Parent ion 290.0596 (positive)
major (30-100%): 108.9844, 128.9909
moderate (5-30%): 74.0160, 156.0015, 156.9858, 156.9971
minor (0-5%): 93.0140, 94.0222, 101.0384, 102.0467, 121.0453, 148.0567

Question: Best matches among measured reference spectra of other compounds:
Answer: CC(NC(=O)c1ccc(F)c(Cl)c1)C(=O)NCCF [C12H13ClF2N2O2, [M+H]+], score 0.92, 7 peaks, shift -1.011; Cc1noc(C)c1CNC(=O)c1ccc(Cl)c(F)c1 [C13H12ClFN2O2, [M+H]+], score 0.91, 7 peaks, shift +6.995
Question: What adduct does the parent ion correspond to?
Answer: [M+H]+
Question: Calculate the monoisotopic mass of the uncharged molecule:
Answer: 289.0517
Question: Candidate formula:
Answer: C12H13ClFNO4
Question: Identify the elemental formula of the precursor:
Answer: C12H14ClFNO4+
Question: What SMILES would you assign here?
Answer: OC(=O)C(C)(COC)NC(=O)c1ccc(Cl)c(F)c1
Question: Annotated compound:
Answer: 2-[(4-chloro-3-fluorophenyl)formamido]-3-methoxy-2-methylpropanoic acid
Question: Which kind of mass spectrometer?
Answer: Bruker timsTOF Pro 2
Question: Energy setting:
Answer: 60 eV
Question: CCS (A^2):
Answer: 160.8
